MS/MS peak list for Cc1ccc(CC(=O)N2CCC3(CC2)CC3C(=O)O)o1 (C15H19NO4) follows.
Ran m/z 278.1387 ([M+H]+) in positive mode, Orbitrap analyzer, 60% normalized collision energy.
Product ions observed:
s (above 30% of base peak): 95.049 [C6H7O+]
m (5-30%): 43.018 [C2H3O+] 67.054 [C5H7+] 79.054 [C6H7+] 81.070 [C6H9+] 91.054 [C7H7+] 93.069 [C7H9+] 109.064 [C7H9O+] 110.096 [C7H12N+] 121.064 [C8H9O+] 136.075 [C8H10NO+] 138.091 [C8H12NO+]
w (below 5%): 55.054 [C4H7+] 82.065 [C5H8N+] 103.054 [C8H7+] 108.080 [C7H10N+]
